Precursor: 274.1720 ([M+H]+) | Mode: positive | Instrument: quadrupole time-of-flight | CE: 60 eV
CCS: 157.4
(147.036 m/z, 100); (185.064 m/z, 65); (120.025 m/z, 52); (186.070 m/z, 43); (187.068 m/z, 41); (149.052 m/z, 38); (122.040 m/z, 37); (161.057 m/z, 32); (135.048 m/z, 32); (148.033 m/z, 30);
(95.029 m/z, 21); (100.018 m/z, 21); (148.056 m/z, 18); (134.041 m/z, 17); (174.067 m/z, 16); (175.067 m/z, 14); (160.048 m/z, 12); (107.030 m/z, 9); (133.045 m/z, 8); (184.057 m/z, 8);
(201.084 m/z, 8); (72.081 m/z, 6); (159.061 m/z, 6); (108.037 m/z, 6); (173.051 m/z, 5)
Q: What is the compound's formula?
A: C16H20FN3
Q: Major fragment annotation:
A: 187.068 C11H8FN2+; 185.064 C12H8FN+; 149.052 C8H6FN2+; 147.036 C8H4FN2+; 120.025 C7H3FN+
Q: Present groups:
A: tertiary amine, aniline nitrogen, nitrile, benzene ring, piperidine, pyrrolidine, aryl fluoride
Q: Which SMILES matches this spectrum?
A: N#Cc1cc(F)ccc1N1CCC(N2CCCC2)CC1
